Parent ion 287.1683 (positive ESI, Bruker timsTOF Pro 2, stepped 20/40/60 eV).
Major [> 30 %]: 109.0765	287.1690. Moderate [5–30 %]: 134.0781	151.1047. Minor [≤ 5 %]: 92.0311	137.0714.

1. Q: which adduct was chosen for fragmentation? [M+H]+
2. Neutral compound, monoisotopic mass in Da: 286.1605
3. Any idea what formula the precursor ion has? C13H21F2N4O+
4. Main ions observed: 151.1047 C6H13F2N2+, 134.0781 C6H10F2N+, 109.0765 C6H9N2+
5. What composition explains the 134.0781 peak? C6H10F2N+
6. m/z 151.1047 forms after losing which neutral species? C7H8N2O
7. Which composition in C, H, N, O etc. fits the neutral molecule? C13H20F2N4O
8. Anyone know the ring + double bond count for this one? 5
9. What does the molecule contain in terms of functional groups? amide, tertiary amine, pyrrolidine, pyrazole
10. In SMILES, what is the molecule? Cc1n[nH]c(C)c1CC(=O)NC1CCN(CC(F)F)C1
11. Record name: N-[1-(2,2-difluoroethyl)pyrrolidin-3-yl]-2-(3,5-dimethyl-1H-pyrazol-4-yl)acetamide
